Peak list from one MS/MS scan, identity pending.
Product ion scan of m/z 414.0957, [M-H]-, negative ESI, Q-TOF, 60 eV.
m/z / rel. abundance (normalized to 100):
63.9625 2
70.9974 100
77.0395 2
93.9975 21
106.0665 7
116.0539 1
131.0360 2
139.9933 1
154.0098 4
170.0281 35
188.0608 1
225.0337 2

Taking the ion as [M-H]-, the neutral mass is 414.0957 + 1.0073 = 415.1030 Da.
formula_candidates=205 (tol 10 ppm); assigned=C20H21N3O3S2; error=+1.3 ppm; rdbe=12
Interpreting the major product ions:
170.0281 C7H8NO2S-, loss of C13H12N2OS
106.0665 C7H8N-, loss of C13H12N2O3S2
93.9975 CH4NO2S-, loss of C19H16N2OS
Rough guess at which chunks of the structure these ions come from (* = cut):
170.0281 *c1ccc(S(=O)(=O)NC)cc1
106.0665 *NCc1ccc(*)cc1
93.9975 *S(=O)(=O)NC
Our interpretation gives 2-benzyl-4-methyl-N-{[4-(methylsulfamoyl)phenyl]methyl}-1,3-thiazole-5-carboxamide (C20H21N3O3S2): c1cc(S(=O)(=O)NC)ccc1CNC(=O)c1sc(Cc2ccccc2)nc1C
